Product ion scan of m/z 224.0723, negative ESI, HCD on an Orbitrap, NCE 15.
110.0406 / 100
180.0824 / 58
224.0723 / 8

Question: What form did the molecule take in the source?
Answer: [M-H]-
Question: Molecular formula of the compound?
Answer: C11H12FNO3
Question: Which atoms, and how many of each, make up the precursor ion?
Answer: C11H11FNO3-
Question: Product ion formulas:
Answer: 180.0824 C10H11FNO-; 110.0406 C6H5FN-
Question: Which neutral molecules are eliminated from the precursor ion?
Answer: CO2 (carbon dioxide) to 180.0824
Question: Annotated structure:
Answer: CC(C)C(=O)Nc1cccc(F)c1C(=O)O
